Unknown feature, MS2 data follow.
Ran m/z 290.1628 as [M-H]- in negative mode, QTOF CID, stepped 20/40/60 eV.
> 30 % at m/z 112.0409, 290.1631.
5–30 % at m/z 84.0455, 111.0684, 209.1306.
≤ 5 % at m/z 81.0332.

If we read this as [M-H]-, the neutral should be 290.1628 + 1.0073 = 291.1701 Da.
Formula: C14H21N5O2, +1.9 ppm, RDBE 7 (one of 9 candidates at 10 ppm).
Top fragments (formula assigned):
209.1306 C11H17N2O2-, loss of C3H3N3
112.0409 C5H6NO2-, loss of C9H14N4
111.0684 C4H7N4-, loss of C10H13NO2
84.0455 C4H6NO-, loss of C10H14N4O
Explained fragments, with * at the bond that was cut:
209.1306 *N(C)C(=O)C1CC(=O)N(C2CCCC2)C1
112.0409 *C(=O)C1CC(=O)N(*)C1
111.0684 *N(C)Cc1nnc[nH]1
84.0455 *C1CC(=O)N(*)C1
Verdict: c1nnc(CN(C)C(=O)C2CC(=O)N(C3CCCC3)C2)[nH]1 (formula C14H21N5O2).
